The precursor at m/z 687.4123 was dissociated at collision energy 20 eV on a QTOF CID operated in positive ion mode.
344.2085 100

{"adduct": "[2M+H]+", "formula": "C18H25N5O2"}
